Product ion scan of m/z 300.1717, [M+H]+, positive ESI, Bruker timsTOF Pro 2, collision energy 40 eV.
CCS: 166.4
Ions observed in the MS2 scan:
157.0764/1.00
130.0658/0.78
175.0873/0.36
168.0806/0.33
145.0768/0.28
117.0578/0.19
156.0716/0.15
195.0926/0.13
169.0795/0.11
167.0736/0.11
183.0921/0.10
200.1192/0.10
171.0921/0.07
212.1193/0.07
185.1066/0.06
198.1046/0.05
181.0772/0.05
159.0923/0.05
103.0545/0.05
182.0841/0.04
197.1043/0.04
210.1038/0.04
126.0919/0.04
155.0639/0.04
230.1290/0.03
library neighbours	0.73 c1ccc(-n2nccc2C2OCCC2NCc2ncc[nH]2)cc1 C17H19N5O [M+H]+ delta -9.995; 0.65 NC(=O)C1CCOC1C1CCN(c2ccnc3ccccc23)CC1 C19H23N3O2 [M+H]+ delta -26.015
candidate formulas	C15H26NO3P (-2.0 ppm), C16H26ClNO2 (-2.6 ppm), C17H21N3O2 (+3.5 ppm); 22 CHNOPSFCl formulas within 10 ppm
formula	C17H21N3O2
fragments	200.1192 C12H14N3+; 195.0926 C13H11N2+; 183.0921 C12H11N2+; 175.0873 C10H11N2O+; 168.0806 C12H10N+; 167.0736 C12H9N+; 157.0764 C10H9N2+; 145.0768 C9H9N2+
groups	secondary amine, benzene ring, pyrazole
smiles	c1ccc(-n2nccc2C2OCCC2NC2CCOC2)cc1
name	(2S,3S)-N-(oxolan-3-yl)-2-(1-phenyl-1H-pyrazol-5-yl)oxolan-3-amine
